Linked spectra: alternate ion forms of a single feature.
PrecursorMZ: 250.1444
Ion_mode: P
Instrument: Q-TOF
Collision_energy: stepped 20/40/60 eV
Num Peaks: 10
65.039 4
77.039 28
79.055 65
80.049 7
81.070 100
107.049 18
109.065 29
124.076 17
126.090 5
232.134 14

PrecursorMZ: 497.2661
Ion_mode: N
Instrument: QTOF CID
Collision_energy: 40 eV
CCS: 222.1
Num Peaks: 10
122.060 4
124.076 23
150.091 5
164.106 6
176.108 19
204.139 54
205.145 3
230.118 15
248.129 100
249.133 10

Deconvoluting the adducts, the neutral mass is 249.1371 from 250.1444 as [M+H]+, 249.1367 from 497.2661 as [2M-H]-.
1. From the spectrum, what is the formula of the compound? C14H19NO3
2. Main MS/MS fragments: from the [M+H]+ precursor, 109.065 C7H9O+, 107.049 C7H7O+, 81.070 C6H9+, 79.055 C6H7+, 77.039 C6H5+
3. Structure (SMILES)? C=C1CC(C)(C(=O)NC2CC2C2CC2C(=O)O)C1
4. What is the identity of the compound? (1RS,1'RS&,2RS,2'RS&)-2'-(1-methyl-3-methylidenecyclobutaneamido)-[1,1'-bi(cyclopropane)]-2-carboxylic acid
